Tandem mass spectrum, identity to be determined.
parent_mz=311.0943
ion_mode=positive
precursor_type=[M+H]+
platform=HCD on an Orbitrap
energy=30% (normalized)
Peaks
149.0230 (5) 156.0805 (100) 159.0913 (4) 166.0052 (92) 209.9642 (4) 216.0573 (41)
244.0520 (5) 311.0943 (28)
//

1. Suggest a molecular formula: C18H15ClN2O
2. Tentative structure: O=C(Nc1ccccc1Cl)C(c1ccccc1)n1cccc1
